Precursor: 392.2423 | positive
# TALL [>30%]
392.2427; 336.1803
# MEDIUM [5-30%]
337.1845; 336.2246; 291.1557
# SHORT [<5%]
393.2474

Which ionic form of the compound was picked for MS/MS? [M+Na]+
exact_mass_neutral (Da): 369.2529
Determine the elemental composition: C21H31N5O
Elucidated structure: CC(C)c1ccc(CN2CCN(C(=O)c3ncn(C(C)(C)C)n3)CC2)cc1
Identity: 1-(1-tert-butyl-1H-1,2,4-triazole-3-carbonyl)-4-{[4-(propan-2-yl)phenyl]methyl}piperazine
Which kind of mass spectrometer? Bruker timsTOF Pro 2
Energy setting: 40 eV
CCS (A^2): 217.6
